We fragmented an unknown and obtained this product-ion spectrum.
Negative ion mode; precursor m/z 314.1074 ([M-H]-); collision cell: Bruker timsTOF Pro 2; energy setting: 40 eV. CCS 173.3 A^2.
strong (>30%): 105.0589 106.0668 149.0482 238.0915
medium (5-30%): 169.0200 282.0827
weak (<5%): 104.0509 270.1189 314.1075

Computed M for [M-H]-: 314.1074 + 1.0073 = 315.1147
Accurate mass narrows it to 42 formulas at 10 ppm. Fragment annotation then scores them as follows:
C12H15F2N5O3 +1.2 ppm, 100%
C14H21NO5S +2.0 ppm, 100%
C16H18N3O2P +3.2 ppm, 100%
C15H14FN5O2 +4.8 ppm, 100%
Fragment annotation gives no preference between C14H21NO5S and C12H15F2N5O3; C14H21NO5S is the formula (+2.0 ppm, RDBE 5).
What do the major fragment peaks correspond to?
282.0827 C13H16NO4S-, loss of methanol (CH4O)
270.1189 C13H20NO3S-, loss of carbon dioxide (CO2)
238.0915 C12H16NO2S-, loss of C2H4O3
169.0200 C7H7NO2S-, loss of C7H13O3
149.0482 C8H7NO2-, loss of C6H13O3S
106.0668 C7H8N-, loss of C7H12O5S
105.0589 C7H7N-, loss of C7H13O5S
Parts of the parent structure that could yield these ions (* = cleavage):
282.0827 *C(CS(=O)(=O)Nc1ccc(C(=O)O)c(C)c1)C(C)C
270.1189 *c1ccc(NS(=O)(=O)CC(OC)C(C)C)cc1C
238.0915 *c1ccc(NS(=O)(=O)CC(*)C(C)C)cc1C
169.0200 *c1ccc(NS(*)(=O)=O)cc1C
Here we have 4-(2-methoxy-3-methylbutanesulfonamido)-2-methylbenzoic acid, C14H21NO5S, whose SMILES is COC(CS(=O)(=O)Nc1ccc(C(=O)O)c(C)c1)C(C)C.
